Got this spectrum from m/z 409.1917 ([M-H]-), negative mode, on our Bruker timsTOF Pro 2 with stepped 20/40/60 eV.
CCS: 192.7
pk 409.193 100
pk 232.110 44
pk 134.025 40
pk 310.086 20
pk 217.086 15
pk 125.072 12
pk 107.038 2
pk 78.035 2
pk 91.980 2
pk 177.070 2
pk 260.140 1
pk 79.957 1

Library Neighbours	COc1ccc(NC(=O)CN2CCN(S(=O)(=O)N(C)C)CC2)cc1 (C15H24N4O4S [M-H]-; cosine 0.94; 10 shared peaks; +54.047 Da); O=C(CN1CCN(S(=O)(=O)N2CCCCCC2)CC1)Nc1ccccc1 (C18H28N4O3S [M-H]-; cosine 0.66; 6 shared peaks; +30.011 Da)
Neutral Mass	410.1988
Formula	C19H30N4O4S
Smiles	COc1ccc(NC(=O)CN2CCN(S(=O)(=O)N3CCCCCC3)CC2)cc1
